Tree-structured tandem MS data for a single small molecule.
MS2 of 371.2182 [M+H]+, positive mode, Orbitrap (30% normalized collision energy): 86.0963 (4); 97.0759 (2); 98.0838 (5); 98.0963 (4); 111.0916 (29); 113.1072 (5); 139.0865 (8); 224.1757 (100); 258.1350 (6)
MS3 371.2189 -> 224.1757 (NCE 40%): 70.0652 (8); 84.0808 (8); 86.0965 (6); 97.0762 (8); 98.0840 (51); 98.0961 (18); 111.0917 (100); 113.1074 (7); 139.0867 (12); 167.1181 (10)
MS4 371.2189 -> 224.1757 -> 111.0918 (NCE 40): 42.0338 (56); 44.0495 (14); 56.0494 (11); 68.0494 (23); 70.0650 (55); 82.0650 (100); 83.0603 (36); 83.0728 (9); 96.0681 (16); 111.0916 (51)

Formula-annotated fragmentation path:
C19H27N6O2+ -(C7H5N3O)-> C12H22N3O+ -(C6H11NO)-> C6H11N2+
1. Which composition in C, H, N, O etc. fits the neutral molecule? C19H26N6O2
2. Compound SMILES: O=C(CN1CCN(Cc2nc(-c3ccccn3)no2)CC1)N1CCCCC1
